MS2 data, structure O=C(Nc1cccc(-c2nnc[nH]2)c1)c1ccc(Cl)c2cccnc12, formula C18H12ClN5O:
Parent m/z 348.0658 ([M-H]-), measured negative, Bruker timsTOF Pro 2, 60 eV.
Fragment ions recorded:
HIGH [above 30% of base peak]: 185.048. MID [5-30%]: 115.029 131.050 142.041 157.039.
CCS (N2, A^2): 189.1
